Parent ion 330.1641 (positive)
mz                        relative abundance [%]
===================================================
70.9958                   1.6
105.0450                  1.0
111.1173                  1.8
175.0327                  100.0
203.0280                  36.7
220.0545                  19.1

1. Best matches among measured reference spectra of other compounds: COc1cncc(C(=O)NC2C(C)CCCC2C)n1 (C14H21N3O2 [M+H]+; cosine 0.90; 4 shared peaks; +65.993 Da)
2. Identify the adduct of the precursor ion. [M+H]+
3. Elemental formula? C18H23N3OS
4. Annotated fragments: 220.0545 C10H10N3OS+, 203.0280 C10H7N2OS+, 175.0327 C9H7N2S+
5. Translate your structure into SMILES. CC1CCC(C)(NC(=O)Cc2csc(-c3cccnc3)n2)CC1
6. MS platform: Bruker timsTOF Pro 2
7. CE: 40 eV
8. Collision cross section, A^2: 184.8
